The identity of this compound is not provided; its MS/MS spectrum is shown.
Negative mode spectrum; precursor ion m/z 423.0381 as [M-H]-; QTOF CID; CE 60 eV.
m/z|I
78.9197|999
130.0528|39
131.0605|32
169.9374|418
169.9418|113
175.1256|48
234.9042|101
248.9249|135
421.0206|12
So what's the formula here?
C18H21BrN2O3S
Write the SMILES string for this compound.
CCCN1Cc2cccc(NS(=O)(=O)c3cc(Br)cc(OC)c3)c2C1
Compound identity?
3-bromo-5-methoxy-N-(2-propyl-2,3-dihydro-1H-isoindol-4-yl)benzene-1-sulfonamide
